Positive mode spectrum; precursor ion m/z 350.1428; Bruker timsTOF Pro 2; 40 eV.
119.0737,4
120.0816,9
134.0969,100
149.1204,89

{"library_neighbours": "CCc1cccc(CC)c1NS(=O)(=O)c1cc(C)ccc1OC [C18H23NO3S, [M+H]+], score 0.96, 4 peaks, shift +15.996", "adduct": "[M+H]+", "candidate_formulas": "C18H21ClFN3O (-0.6 ppm), C13H18F3N5O3 (-1.9 ppm), C18H23NO4S (+2.1 ppm), C11H18ClF2N9 (+3.9 ppm), C11H17F6N5O (+5.1 ppm); 64 CHNOPSFCl formulas within 10 ppm", "formula": "C18H23NO4S", "rdbe": "8", "smiles": "CCc1cccc(CC)c1NS(=O)(=O)c1cc(OC)ccc1OC"}
